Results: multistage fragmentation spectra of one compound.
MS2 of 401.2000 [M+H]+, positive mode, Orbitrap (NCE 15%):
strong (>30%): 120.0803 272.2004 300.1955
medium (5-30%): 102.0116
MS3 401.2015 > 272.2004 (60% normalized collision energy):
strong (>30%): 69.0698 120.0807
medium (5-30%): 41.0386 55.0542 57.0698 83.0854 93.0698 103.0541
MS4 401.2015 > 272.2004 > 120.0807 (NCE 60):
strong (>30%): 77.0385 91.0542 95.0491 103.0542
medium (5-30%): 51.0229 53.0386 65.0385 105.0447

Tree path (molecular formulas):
C21H29N4O2S+ -(C3H3N3OS)-> C18H26NO+ -(C10H16O)-> C8H10N+
- Anyone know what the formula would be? C21H28N4O2S
- Elucidated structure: CC(C)C1CCC(C(=O)NC(Cc2ccccc2)C(=O)Nc2nncs2)CC1
